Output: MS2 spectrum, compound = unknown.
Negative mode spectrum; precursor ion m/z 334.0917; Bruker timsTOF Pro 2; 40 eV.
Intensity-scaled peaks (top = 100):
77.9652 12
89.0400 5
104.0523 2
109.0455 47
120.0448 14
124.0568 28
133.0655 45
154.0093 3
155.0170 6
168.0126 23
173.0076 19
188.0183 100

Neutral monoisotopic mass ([M-H]-): 334.0917 + 1.0073 = 335.0990 Da
70 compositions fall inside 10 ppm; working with C17H18FNO3S (-0.5 ppm; RDBE 9).
Explained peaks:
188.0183 C7H7FNO2S-, loss of C10H10O
173.0076 C7H6FO2S-, loss of C10H11NO
168.0126 C7H6NO2S-, loss of C10H11FO
155.0170 C7H7O2S-, loss of C10H10FNO
133.0655 C9H9O-, loss of C8H8FNO2S
109.0455 C7H6F-, loss of C10H11NO3S
89.0400 C7H5-, loss of C10H12FNO3S
77.9652 NO2S-, loss of C17H17FO
Fragments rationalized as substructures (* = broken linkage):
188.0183 *NS(=O)(=O)c1c(C)cccc1F
173.0076 *S(=O)(=O)c1c(C)cccc1F
168.0126 *NS(=O)(=O)c1c(*)cccc1C
155.0170 *c1cccc(C)c1S(*)(=O)=O
Final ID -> C1COc2ccccc2C1CNS(=O)(=O)c1c(C)cccc1F | C17H18FNO3S
